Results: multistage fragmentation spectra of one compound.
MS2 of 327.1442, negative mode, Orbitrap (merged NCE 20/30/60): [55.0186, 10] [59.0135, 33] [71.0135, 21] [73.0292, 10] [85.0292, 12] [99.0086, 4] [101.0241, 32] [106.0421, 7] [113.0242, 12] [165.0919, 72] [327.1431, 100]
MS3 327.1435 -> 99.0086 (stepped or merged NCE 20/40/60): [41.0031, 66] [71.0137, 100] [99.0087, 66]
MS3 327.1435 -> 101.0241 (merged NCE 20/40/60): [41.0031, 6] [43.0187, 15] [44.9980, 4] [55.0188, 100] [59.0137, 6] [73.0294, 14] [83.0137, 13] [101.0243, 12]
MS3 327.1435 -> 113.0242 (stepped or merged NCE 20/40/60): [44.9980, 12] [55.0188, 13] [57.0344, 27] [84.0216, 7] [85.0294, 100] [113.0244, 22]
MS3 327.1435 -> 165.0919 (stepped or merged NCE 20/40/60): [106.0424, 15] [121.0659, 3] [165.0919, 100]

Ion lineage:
C16H23O7- -(C12H20O4)-> C4H3O3-
C16H23O7- -(C12H18O4)-> C4H5O3-
C16H23O7- -(C11H18O4)-> C5H5O3-
C16H23O7- -(C6H10O5)-> C10H13O2-
Question: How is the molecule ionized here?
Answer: [M-H]-
Question: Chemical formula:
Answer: C16H24O7
Question: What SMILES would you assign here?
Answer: CC(O)CCc1ccc(OC2OC(CO)C(O)C(O)C2O)cc1
